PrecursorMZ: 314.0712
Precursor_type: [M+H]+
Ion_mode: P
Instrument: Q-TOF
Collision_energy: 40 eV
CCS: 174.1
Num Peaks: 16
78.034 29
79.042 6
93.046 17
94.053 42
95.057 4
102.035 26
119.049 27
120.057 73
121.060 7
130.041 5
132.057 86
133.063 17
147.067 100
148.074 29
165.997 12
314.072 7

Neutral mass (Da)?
313.0633
Give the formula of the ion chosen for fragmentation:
C14H12N5O2S+
Which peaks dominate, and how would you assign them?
165.997 C7H4NO2S+, 147.067 C7H7N4+, 132.057 C7H6N3+, 130.041 C7H4N3+, 120.057 C6H6N3+, 102.035 C7H4N+
Annotation, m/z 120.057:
C6H6N3+
Neutral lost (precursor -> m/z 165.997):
C7H8N4
Elemental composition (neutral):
C14H11N5O2S
From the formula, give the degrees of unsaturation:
12
Functional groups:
nitrile; sulfonamide; benzene ring; pyridine
Output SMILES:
c1cc(C#N)ccc1S(=O)(=O)NCc1nnc2ccccn12
